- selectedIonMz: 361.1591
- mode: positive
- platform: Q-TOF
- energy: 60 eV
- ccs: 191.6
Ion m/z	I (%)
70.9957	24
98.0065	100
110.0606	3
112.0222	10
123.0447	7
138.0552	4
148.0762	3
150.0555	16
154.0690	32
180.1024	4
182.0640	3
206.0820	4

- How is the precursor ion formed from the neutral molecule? [M+H]+
- Empirical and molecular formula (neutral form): C19H24N2O3S
- Translate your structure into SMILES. COc1ccc2c(c1)N(C(=O)Cc1csc(C(C)(C)C)n1)CC(C)O2
- Name: 2-(2-tert-butyl-1,3-thiazol-4-yl)-1-(6-methoxy-2-methyl-3,4-dihydro-2H-1,4-benzoxazin-4-yl)ethan-1-one
